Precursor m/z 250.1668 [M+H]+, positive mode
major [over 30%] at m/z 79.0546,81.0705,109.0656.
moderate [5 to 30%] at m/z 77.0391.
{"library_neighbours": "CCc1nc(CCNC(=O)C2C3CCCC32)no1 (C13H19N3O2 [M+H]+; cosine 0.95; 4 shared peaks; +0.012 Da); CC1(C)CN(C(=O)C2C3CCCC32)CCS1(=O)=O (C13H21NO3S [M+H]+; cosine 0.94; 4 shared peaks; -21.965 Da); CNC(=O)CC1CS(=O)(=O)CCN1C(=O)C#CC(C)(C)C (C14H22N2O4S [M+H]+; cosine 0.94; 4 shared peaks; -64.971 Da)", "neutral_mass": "249.1590", "formula": "C12H19N5O", "precursor_ion": "C12H20N5O+", "groups": "amide", "smiles": "CCCC(NC(=O)C1C2CCCC21)c1nnn[nH]1", "instrument": "Bruker timsTOF Pro 2", "collision_energy": "40 eV", "ccs": "162.1"}
